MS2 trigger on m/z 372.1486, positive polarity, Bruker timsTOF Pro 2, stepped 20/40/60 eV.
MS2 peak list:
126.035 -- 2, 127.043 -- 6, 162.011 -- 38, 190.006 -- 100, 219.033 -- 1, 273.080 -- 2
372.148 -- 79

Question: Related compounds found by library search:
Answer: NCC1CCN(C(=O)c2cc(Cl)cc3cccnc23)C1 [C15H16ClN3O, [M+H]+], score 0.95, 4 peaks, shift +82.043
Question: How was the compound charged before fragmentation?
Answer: [M+H]+
Question: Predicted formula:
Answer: C20H22ClN3O2
Question: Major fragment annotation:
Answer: 190.006 C10H5ClNO+; 162.011 C9H5ClN+; 127.043 C9H5N+
Question: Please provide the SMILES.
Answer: O=C(c1cc(Cl)cc2cccnc12)N1CCC(N2CCCCC2=O)CC1
